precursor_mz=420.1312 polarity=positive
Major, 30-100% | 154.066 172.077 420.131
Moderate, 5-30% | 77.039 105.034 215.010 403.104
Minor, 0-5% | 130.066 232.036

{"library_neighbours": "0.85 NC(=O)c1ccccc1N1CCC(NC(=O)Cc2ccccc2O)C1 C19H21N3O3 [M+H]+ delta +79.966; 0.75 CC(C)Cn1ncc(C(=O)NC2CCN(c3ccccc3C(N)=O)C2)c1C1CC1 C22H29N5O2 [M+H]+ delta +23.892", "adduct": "[M+H]+", "formula": "C19H19F2N5O2S", "fragments": "403.104 C19H17F2N4O2S+; 232.036 C8H8F2N3OS+; 215.010 C8H5F2N2OS+", "neutral_losses": "H3N (ammonia) to 403.104", "rdbe": "12", "smiles": "Cn1nc(C(F)F)c2cc(C(=O)NC3CCN(c4ccccc4C(N)=O)C3)sc21", "name": "N-[1-(2-carbamoylphenyl)pyrrolidin-3-yl]-3-(difluoromethyl)-1-methyl-1H-thieno[2,3-c]pyrazole-5-carboxamide", "instrument": "Bruker timsTOF Pro 2", "collision_energy": "stepped 20/40/60 eV", "ccs": "202.0"}
